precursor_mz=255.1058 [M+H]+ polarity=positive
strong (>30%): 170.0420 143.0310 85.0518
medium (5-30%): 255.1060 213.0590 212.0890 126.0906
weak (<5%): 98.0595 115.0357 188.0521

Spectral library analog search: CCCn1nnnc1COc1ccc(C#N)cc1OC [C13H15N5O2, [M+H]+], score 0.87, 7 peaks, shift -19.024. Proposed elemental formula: C11H12F2N4O. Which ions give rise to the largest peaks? 213.0590 C8H7F2N4O+, 143.0310 C7H5F2O+, 85.0518 C2H5N4+. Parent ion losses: C3H6 (propene) to 213.0590. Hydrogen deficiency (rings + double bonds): 7. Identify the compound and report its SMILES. n1nnn(CCC)c1COc1cc(F)ccc1F. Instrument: Bruker timsTOF Pro 2. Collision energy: 20 eV. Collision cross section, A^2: 154.1.
